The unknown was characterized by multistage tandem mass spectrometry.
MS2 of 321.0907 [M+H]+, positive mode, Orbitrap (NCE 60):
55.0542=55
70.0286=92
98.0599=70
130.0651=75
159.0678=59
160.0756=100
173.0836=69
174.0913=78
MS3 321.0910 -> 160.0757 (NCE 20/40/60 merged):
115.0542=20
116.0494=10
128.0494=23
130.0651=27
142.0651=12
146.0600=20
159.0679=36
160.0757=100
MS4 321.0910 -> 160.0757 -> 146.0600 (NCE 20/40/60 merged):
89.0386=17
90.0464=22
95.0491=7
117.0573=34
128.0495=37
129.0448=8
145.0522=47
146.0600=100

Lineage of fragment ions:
C15H17N2O4S+ -(C5H7NO3S)-> C10H10NO+ -(CH2)-> C9H8NO+
formula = C15H16N2O4S
smiles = COc1cc(C(=O)N2CCS(=O)(=O)CC2)c2ccccc2n1
